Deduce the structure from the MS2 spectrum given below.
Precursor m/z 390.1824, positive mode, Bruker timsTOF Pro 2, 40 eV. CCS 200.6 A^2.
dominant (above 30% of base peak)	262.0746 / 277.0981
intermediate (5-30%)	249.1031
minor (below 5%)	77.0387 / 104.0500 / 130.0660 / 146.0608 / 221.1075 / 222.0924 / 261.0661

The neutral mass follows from [M+H]+ as 390.1824 - 1.0073 = 389.1751 Da.
10 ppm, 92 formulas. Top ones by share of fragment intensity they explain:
C21H28NO4P -1.2 ppm, 100%
C22H28ClNO3 -1.7 ppm, 99%
C23H23N3O3 +3.0 ppm, 100%
Result: C23H23N3O3 (+3.0 ppm, RDBE 14). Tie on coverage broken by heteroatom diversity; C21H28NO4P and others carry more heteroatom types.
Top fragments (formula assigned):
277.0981 C17H13N2O2+, loss of C6H11NO
262.0746 C16H10N2O2+, loss of C7H14NO
249.1031 C16H13N2O+, loss of C7H11NO2
Annotation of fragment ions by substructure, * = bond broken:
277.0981 *C(=O)c1cn(-c2ccccc2)nc1-c1ccccc1OC
262.0746 *Oc1ccccc1-c1nn(-c2ccccc2)cc1C(*)=O
249.1031 *c1cn(-c2ccccc2)nc1-c1ccccc1OC
Record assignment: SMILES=c1(-n2cc(C(=O)N3CC(O)(C4CC4)C3)c(-c3ccccc3OC)n2)ccccc1; formula=C23H23N3O3
